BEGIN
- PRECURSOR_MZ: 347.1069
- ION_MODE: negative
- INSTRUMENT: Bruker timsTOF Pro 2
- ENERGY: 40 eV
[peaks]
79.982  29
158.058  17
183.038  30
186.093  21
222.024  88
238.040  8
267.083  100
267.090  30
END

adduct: [M-H]-
neutral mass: 348.1144
precursor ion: C17H19N2O4S-
fragments: 238.040 C10H10N2O3S-; 222.024 C10H8NO3S-; 186.093 C12H12NO-; 79.982 H2NO2S-
formula: C17H20N2O4S
rdbe: 9
groups: amide, sulfonamide, benzene ring, furan
name: N-cyclopropyl-N-[(furan-2-yl)methyl]-2,4-dimethyl-5-sulfamoylbenzamide
smiles: Cc1cc(C)c(S(N)(=O)=O)cc1C(=O)N(Cc1ccco1)C1CC1
